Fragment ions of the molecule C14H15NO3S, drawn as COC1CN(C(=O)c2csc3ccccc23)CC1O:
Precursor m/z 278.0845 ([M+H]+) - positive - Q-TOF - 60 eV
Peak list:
HIGH, over 30%: m/z 133.011, 89.039
MID, 5 to 30%: m/z 161.006
